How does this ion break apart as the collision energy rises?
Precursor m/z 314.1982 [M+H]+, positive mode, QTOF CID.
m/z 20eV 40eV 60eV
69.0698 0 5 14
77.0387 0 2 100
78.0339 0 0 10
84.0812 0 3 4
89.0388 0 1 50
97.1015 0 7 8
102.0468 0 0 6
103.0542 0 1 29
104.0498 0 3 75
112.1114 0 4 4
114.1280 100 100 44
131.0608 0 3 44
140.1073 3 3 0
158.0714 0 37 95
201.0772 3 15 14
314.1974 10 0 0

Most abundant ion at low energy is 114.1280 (C7H16N+); at high energy it is 77.0387 (C6H5+).
1. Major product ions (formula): 201.0772 C10H9N4O+; 158.0714 C9H8N3+; 131.0608 C8H7N2+; 114.1280 C7H16N+; 104.0498 C7H6N+; 89.0388 C7H5+; 77.0387 C6H5+; 69.0698 C5H9+
2. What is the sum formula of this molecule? C17H23N5O
3. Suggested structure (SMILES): CC1CCN(C(=O)NCc2cccc(-n3cncn3)c2)C(C)C1
